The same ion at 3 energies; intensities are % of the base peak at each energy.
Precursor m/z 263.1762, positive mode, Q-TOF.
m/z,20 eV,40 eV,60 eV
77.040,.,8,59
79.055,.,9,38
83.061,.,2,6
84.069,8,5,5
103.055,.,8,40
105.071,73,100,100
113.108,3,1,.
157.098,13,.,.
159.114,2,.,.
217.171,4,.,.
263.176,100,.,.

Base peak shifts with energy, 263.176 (C15H23N2O2+) first, then 105.071 (C8H9+) at the top of the ramp.
1. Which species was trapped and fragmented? [M+H]+
2. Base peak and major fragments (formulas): 157.098 C7H13N2O2+, 105.071 C8H9+, 103.055 C8H7+, 79.055 C6H7+, 77.040 C6H5+
3. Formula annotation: C15H22N2O2
4. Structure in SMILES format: Cc1ccccc1CN1CCN(C(C)C(=O)O)CC1
